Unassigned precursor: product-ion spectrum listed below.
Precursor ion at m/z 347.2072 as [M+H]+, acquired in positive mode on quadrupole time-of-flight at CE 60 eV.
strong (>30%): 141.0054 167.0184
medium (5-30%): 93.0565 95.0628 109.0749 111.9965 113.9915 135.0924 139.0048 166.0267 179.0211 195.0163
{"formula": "C18H26N4O3", "groups": "amide, tertiary amine, piperidine, furan", "name": "N-({1-[2-(dimethylamino)ethyl]piperidin-4-yl}methyl)-5-(furan-2-yl)-1,2-oxazole-3-carboxamide", "smiles": "CN(C)CCN1CCC(CNC(=O)c2cc(-c3ccco3)on2)CC1"}
